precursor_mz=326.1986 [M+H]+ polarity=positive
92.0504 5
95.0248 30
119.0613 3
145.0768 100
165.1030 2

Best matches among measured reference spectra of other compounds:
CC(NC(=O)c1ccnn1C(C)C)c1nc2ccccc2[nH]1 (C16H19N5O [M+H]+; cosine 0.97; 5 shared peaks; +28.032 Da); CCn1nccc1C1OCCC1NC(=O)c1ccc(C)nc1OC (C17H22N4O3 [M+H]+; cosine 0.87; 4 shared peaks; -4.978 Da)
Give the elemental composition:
C18H23N5O
Putative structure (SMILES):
CCC(CC)n1nccc1C(=O)NC(C)c1nc2ccccc2[nH]1
MS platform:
Bruker timsTOF Pro 2
Energy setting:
40 eV
Collision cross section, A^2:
184.0
